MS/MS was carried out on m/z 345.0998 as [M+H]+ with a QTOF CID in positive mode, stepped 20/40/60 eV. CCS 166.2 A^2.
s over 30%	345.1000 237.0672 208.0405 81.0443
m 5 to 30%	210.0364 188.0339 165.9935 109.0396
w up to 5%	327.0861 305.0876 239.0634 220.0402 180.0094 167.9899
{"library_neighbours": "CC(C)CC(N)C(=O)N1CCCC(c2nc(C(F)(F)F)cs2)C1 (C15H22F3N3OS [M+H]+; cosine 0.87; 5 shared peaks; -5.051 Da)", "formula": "C14H15F3N4OS", "fragments": "237.0672 C9H12F3N2S+; 208.0405 C8H9F3NS+; 81.0443 C4H5N2+", "smiles": "O=C(Cc1ccn[nH]1)N1CCCC(c2nc(C(F)(F)F)cs2)C1"}
